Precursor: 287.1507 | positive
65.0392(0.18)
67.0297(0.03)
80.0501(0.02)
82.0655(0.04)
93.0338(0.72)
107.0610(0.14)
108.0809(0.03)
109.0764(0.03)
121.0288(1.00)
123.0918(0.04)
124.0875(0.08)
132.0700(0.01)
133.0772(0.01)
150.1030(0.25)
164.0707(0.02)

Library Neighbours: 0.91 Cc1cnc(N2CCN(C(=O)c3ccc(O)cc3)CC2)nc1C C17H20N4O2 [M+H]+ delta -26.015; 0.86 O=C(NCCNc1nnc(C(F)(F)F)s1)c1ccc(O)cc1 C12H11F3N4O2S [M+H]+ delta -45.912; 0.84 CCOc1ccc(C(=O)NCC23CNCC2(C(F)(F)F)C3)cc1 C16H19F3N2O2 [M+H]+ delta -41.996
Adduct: [M+H]+
Candidate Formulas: C15H18N4O2 (+1.6 ppm), C14H22O6 (+6.2 ppm), C10H24FN2O4P (-8.2 ppm), C8H23FN6S2 (+8.6 ppm); 23 CHNOPSFCl formulas within 10 ppm
Formula: C15H18N4O2
Precursor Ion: C15H19N4O2+
Fragments: 150.1030 C8H12N3+, 121.0288 C7H5O2+, 93.0338 C6H5O+
Groups: amide; phenol; benzene ring; pyrimidine
Smiles: Cc1cc(C)nc(NCCNC(=O)c2ccc(O)cc2)n1
Instrument: Bruker timsTOF Pro 2
Collision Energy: 60 eV
Ccs: 168.0
